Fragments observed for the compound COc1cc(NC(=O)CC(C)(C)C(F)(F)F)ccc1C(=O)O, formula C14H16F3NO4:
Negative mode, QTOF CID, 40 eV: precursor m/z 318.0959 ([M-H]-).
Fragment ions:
pk 68.995 0.02 CF3-
pk 107.038 0.18 C6H5NO-
pk 122.061 0.34 C7H8NO-
pk 134.025 1.00 C7H4NO2-
pk 166.052 0.07
pk 178.015 0.64 C8H4NO4-
pk 186.093 0.03 C12H12NO-
pk 192.030 0.04 C9H6NO4-
pk 258.075 0.04 C12H11F3NO2-
pk 259.083 0.10 C12H12F3NO2-
pk 274.107 0.24 C13H15F3NO2-
pk 318.097 0.11 C14H15F3NO4-
